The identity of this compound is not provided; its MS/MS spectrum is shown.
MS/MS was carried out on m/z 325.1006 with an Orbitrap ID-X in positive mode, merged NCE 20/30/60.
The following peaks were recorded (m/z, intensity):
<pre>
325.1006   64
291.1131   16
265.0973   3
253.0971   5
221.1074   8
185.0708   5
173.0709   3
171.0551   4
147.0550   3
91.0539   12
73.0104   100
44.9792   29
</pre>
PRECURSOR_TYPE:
[M+H]+
Dominant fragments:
291.1131 C18H15N2O2+; 221.1074 C15H13N2+; 91.0539 C7H7+; 73.0104 C3H5S+; 44.9792 CHS+
Molecular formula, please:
C18H16N2O2S
Name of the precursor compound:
1-(2-oxo-2-phenylethyl)-3-(2-thiiranylmethyl)-1,3-dihydro-2H-benzimidazol-2-one
SMILES:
O=C(Cn1c(=O)n(CC2CS2)c2ccccc21)c1ccccc1
